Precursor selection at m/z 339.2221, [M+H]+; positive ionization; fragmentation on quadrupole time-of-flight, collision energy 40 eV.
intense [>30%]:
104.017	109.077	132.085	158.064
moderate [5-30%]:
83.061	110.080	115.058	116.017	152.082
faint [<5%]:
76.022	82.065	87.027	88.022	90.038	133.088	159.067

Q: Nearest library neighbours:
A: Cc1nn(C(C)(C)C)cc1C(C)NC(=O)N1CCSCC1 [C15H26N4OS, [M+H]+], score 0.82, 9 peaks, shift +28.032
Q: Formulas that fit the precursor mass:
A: C18H36Cl2O (+1.5 ppm), C17H30N4OS (+2.3 ppm), C15H35N2O2PS (-2.6 ppm), C16H32ClFN2O2 (+3.5 ppm), C14H34N4OS2 (-7.6 ppm); 22 CHNOPSFCl formulas within 10 ppm
Q: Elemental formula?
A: C17H30N4OS
Q: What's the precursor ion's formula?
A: C17H31N4OS+
Q: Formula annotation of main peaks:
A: 158.064 C7H12NOS+, 152.082 C7H10N3O+, 132.085 C6H14NS+, 116.017 C4H6NOS+, 115.058 C6H11S+, 109.077 C6H9N2+, 104.017 C3H6NOS+, 83.061 C4H7N2+
Q: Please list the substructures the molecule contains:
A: urea, thioether, pyrazole
Q: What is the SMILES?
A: Cc1nn(C(C)(C)C)cc1C(C)NC(=O)N1CCSCCC1C
